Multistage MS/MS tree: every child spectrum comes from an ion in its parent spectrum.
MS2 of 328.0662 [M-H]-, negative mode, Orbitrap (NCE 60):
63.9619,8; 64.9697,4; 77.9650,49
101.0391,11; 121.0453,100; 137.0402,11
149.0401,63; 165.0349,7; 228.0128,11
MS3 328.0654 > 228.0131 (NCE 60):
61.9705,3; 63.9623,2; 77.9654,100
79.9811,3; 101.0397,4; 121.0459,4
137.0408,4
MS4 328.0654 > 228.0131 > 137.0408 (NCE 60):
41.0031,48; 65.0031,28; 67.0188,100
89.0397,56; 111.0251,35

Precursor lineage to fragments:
C14H15FNO5S- -(C5H8O2)-> C9H7FNO3S- -(CHNO2S)-> C8H6FO-
- Formula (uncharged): C14H16FNO5S
- Name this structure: (2R)-2-(5-fluoro-3-methyl-1-benzofuran-2-sulfonamido)-3-methylbutanoic acid
- Compound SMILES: Cc1c(S(=O)(=O)NC(C(=O)O)C(C)C)oc2ccc(F)cc12
